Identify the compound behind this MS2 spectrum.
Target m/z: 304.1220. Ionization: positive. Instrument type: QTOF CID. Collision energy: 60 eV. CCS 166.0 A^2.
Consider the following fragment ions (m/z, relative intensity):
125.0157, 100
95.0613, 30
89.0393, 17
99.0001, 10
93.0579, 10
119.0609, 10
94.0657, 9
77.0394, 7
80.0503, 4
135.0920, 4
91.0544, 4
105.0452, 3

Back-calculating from [M+H]+, 304.1220 - 1.0073 yields a neutral mass of 303.1147 Da.
Candidate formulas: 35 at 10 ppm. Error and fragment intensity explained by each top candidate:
C11H15F2N5O3 +1.4 ppm, 100%
C14H17N5OS -2.2 ppm, 100%
C16H18ClN3O +2.9 ppm, 100%
C15H18N3O2P +3.5 ppm, 100%
Tie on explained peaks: C16H18ClN3O vs C11H15F2N5O3. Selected C16H18ClN3O at +2.9 ppm, RDBE 9.
Fragment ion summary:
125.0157 C7H6Cl+, loss of C9H13N3O; chlorobenzyl
119.0609 C7H7N2+, loss of C9H12ClNO
95.0613 C5H7N2+, loss of C11H12ClNO
94.0657 C6H8N+, loss of C10H11ClN2O
93.0579 C6H7N+, loss of C10H12ClN2O
89.0393 C7H5+, loss of C9H14ClN3O
77.0394 C6H5+, loss of C10H14ClN3O; phenyl
Product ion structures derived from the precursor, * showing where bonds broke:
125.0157 *Cc1ccc(Cl)cc1
95.0613 *Cc1cnn(C)c1
89.0393 *Cc1ccc(*)cc1
77.0394 *c1ccc(*)cc1
The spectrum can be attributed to 2-(4-chlorophenyl)-1-{3-[(1-methyl-1H-pyrazol-4-yl)methyl]azetidin-1-yl}ethan-1-one, C16H18ClN3O, Cn1cc(CC2CN(C(=O)Cc3ccc(Cl)cc3)C2)cn1.
